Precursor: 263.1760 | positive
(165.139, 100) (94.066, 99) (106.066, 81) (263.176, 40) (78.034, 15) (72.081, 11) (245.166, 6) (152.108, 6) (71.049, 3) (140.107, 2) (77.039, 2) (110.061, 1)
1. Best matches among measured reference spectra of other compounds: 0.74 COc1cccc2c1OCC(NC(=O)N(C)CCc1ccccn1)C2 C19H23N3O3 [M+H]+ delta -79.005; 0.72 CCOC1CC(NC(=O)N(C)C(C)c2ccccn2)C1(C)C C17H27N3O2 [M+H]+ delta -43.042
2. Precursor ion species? [M+H]+
3. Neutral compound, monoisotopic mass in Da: 262.1681
4. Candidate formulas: C15H22N2O2 (+2.3 ppm), C13H27O3P (-4.0 ppm), C10H23ClN6 (+5.5 ppm); 7 CHNOPSFCl formulas within 10 ppm
5. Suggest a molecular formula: C15H22N2O2
6. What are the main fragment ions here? 245.166 C15H21N2O+, 165.139 C10H17N2+, 152.108 C9H14NO+, 106.066 C7H8N+, 94.066 C6H8N+, 78.034 C5H4N+, 72.081 C4H10N+
7. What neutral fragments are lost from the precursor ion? H2O (water) to 245.166
8. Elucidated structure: CCCN(CCc1ccccn1)C(=O)C1(O)CCC1
9. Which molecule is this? 1-hydroxy-N-propyl-N-[2-(pyridin-2-yl)ethyl]cyclobutane-1-carboxamide
10. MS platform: Bruker timsTOF Pro 2
11. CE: 20/40/60 eV combined
12. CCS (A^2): 161.4
